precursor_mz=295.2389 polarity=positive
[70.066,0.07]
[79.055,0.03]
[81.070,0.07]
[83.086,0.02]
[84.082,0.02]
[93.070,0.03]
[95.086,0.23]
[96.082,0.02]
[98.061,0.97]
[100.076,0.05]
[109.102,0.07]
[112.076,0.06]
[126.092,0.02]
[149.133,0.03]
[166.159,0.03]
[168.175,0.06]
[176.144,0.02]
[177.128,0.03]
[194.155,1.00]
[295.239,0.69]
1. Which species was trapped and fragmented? [M+H]+
2. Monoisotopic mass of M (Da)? 294.2307
3. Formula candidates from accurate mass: C14H31FN2O3 (-0.8 ppm), C17H30N2O2 (+3.0 ppm), C12H31ClN6 (+6.0 ppm), C10H27FN8O (+8.3 ppm), C12H28F2N6 (-9.3 ppm); 6 CHNOPSFCl formulas within 10 ppm
4. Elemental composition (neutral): C17H30N2O2
5. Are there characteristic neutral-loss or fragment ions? 70.066 = pyrrolinium (proline/pyrrolidine immonium)
6. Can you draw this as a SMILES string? O=C(NC1CCOCC1)N1CCCC1CC1CCCCC1
7. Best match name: 2-(cyclohexylmethyl)-N-(oxan-4-yl)pyrrolidine-1-carboxamide
8. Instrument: Bruker timsTOF Pro 2
9. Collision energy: stepped 20/40/60 eV
10. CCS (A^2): 175.7
